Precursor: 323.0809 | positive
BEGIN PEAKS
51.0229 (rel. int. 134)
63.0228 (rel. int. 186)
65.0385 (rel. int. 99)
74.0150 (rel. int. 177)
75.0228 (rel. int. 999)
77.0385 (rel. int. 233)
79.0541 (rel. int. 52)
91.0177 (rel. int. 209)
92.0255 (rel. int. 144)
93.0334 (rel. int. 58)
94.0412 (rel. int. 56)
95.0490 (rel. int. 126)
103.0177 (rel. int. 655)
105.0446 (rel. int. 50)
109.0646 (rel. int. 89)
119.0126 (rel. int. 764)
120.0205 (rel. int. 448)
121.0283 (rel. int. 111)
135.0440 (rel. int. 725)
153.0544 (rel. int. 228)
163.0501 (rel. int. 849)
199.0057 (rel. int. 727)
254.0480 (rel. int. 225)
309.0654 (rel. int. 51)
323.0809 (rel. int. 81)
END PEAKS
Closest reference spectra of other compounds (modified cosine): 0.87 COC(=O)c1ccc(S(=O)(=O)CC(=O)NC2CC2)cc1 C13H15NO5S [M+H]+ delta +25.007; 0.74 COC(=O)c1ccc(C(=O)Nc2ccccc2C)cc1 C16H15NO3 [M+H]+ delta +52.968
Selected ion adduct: [M+H]+
Exact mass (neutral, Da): 322.0736
Possible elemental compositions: C13H14N4O4S (+0.1 ppm), C16H10F4N2O (+2.2 ppm), C8H15ClN8O2S (+2.8 ppm), C14H10N8S (-4.0 ppm), C15H15ClN2O4 (+4.9 ppm); 48 CHNOPSFCl formulas within 5 ppm
Which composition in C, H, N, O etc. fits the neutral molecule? C13H14N4O4S
Which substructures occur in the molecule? ester; methoxy; sulfonamide; benzene ring
Translate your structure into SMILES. COC(=O)c1ccc(S(=O)(=O)N2CC(n3ccnn3)C2)cc1
MS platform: Orbitrap ID-X, MSn scans merged into one pseudo-MS2
Collision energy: stepped or merged NCE 20/30/40/60
